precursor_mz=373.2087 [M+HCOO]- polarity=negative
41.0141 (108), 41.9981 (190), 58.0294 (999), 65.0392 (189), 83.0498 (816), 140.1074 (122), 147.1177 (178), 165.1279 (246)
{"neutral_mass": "328.2111", "formula": "C15H28N4O4", "class": "Organic acids and derivatives > Carboxylic acids and derivatives > Amino acids, peptides, and analogues", "name": "Peramivir", "smiles": "CCC(CC)C(NC(C)=O)C1C(N=C(N)N)CC(C(=O)O)C1O", "instrument": "Orbitrap ID-X", "collision_energy": "60% (normalized)"}
